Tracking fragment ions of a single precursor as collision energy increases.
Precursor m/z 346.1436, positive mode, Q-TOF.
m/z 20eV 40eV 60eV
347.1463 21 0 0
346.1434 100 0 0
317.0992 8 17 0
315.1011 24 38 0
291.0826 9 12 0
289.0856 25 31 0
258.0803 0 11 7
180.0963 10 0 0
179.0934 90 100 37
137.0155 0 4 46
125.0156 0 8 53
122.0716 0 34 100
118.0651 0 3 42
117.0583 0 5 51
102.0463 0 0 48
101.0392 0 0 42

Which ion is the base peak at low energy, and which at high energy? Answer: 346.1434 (C17H21ClN5O+) and 122.0716 (C6H8N3+), respectively.
1. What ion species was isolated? [M+H]+
2. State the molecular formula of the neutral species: C17H20ClN5O
3. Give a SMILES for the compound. C1CN(c2ccc(C(=O)NC)nn2)CC(c2ccccc2Cl)N1C
